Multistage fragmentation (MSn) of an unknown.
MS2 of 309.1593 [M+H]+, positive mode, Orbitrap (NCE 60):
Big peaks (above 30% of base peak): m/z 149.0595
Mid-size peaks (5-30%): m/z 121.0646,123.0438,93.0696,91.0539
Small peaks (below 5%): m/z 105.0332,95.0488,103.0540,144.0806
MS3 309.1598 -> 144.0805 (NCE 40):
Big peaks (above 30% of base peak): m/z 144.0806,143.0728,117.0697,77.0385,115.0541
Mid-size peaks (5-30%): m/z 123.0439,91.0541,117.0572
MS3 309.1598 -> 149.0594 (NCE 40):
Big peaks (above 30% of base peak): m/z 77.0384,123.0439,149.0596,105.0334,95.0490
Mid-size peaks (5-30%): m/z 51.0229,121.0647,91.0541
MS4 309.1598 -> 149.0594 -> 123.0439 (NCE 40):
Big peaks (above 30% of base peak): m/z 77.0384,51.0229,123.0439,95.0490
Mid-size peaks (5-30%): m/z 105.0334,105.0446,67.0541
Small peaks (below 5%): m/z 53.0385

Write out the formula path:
C19H21N2O2+ -(C9H11NO2)-> C10H10N+
C19H21N2O2+ -(C10H12N2)-> C9H9O2+ -(C2H2)-> C7H7O2+
{"formula": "C19H20N2O2", "class": "Indoles and derivatives / Tryptamines and derivatives", "smiles": "c1ccc2c(CCNCc3ccc4c(c3)OCCO4)c[nH]c2c1"}
